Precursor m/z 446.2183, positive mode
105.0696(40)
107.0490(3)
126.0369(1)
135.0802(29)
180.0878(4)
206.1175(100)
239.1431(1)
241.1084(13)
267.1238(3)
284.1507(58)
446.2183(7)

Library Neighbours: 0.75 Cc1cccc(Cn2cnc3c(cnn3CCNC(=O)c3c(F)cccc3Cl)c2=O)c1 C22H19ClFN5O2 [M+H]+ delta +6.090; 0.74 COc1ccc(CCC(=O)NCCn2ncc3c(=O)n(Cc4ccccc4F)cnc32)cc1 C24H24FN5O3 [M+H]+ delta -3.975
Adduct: [M+H]+
Candidate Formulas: C18H37Cl2N3O5 (0.0 ppm), C25H27N5O3 (-0.8 ppm), C19H32ClF4N3O2 (-2.0 ppm), C23H26F3N5O (+4.7 ppm); 62 CHNOPSFCl formulas within 5 ppm
Formula: C25H27N5O3
Smiles: CCOc1ccc(CC(=O)NCCn2ncc3c(=O)n(Cc4ccccc4C)cnc32)cc1
Instrument: Orbitrap ID-X
Collision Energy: NCE 30%
